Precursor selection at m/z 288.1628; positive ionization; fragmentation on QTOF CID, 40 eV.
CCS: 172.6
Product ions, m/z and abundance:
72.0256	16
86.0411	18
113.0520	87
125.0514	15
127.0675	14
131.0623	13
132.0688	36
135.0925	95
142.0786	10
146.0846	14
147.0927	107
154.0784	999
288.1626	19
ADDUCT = [M+H]+
FORMULA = C15H18FN5
NAME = 4-[3-(4,6-dimethylpyrimidin-2-yl)azetidin-1-yl]-5-fluoro-2,6-dimethylpyrimidine
SMILES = Cc1cc(C)nc(C2CN(c3nc(C)nc(C)c3F)C2)n1
